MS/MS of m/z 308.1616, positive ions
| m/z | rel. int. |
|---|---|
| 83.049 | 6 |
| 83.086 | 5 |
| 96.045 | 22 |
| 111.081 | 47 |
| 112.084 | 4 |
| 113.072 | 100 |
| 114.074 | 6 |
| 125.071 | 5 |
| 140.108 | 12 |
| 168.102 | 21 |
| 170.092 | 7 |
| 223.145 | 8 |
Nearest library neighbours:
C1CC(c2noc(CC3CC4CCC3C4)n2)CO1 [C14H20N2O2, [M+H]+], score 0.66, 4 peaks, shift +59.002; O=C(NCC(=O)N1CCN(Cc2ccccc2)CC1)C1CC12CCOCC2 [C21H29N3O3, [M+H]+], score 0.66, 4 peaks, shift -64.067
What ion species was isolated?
[M+H]+
Candidate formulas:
C12H22FN3O5 (-0.1 ppm), C15H27ClFNS (+2.1 ppm), C15H21N3O4 (+3.6 ppm), C13H23F2N3OS (+4.3 ppm), C14H24F2NO2P (+9.9 ppm); 24 CHNOPSFCl formulas within 10 ppm
Neutral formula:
C15H21N3O4
Number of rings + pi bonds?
7
Q: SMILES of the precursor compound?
CC(C)C1(C)CC(=O)N(Cc2cc(=O)n(C)c(=O)n2C)C1=O
MS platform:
Bruker timsTOF Pro 2
Energy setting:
40 eV
Collision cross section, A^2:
172.0
